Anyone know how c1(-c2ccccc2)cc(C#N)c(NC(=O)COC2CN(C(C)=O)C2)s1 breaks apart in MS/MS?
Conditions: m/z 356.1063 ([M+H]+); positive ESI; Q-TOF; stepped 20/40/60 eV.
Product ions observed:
ProductMz: 155.061 199.033 201.049 213.049 214.037 227.064 239.064 259.054 297.070 314.096 315.094 356.107
Abundance: 22 42 12 20 13 25 13 11 20 100 24 37
